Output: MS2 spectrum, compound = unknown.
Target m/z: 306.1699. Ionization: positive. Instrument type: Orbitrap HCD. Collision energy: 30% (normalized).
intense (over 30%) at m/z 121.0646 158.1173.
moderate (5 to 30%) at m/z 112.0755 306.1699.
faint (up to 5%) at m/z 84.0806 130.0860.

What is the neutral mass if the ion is [M+H]+? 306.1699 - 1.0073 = 305.1626 Da.
Note: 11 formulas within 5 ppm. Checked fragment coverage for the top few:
C17H23NO4 -0.3 ppm, 100%
C10H23N7O2S -2.5 ppm, 100%
C12H24ClN5O2 +2.5 ppm, 77%
C11H24N5O3P +3.1 ppm, 100%
C10H20FN7O3 +4.8 ppm, 100%
Coverage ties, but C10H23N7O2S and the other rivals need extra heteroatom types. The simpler C17H23NO4 is right (-0.3 ppm; RDBE 7).
The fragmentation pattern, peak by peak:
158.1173 C8H16NO2+, loss of C9H8O2
121.0646 C8H9O+, loss of C9H15NO3; methoxybenzyl
112.0755 C6H10NO+, loss of C11H14O3
Annotated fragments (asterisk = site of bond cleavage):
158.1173 *N1CCC(C(=O)OCC)CC1
121.0646 *Cc1ccc(OC)cc1
Match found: C17H23NO4 / CCOC(=O)C1CCN(C(=O)Cc2ccc(OC)cc2)CC1
